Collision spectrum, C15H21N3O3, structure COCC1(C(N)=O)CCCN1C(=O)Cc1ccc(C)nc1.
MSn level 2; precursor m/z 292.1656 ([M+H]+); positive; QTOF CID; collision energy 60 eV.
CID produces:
> 77.039(34) C6H5+
> 79.055(27) C6H7+
> 80.050(7) C5H6N+
> 82.066(36) C5H8N+
> 85.065(5) C5H9O+
> 86.060(2) C4H8NO+
> 91.042(6) C6H5N+
> 92.050(7) C6H6N+
> 106.066(74) C7H8N+
> 107.073(39) C7H9N+
> 114.092(36) C6H12NO+
> 134.061(100) C8H8NO+
Ion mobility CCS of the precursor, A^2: 166.8
